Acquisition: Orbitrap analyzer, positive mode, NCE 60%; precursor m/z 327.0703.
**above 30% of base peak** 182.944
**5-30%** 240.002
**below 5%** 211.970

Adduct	[M+H]+
Neutral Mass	326.0630
Formula	C14H19BrN2O2
Rdbe	6
Groups	amide, tertiary amine, benzene ring, morpholine, aryl bromide
Smiles	O=C(NCCCN1CCOCC1)c1ccccc1Br
